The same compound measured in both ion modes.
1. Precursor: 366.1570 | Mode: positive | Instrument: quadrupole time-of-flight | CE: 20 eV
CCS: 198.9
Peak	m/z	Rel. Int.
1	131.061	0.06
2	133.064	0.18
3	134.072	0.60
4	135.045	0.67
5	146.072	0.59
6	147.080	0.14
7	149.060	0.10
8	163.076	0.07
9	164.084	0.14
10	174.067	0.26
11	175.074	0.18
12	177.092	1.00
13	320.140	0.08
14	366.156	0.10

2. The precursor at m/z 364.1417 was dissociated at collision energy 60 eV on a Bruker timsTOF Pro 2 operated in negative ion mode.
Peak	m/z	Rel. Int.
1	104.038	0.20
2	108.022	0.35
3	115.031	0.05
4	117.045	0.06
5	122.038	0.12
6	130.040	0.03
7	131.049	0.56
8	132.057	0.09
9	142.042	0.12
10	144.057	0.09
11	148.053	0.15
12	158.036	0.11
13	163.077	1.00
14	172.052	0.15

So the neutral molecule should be 365.1497 from 366.1570 as [M+H]+; 365.1490 from 364.1417 as [M-H]-.
FORMULA	C19H19N5O3
FRAGMENTS	from the [M+H]+ precursor, 177.092 C11H13O2+, 175.074 C11H11O2+, 147.080 C10H11O+, 135.045 C8H7O2+, 133.064 C9H9O+
SMILES	CC1(C)Cc2cccc(OCC(=O)Nc3cccc(-n4cnnn4)c3)c2O1
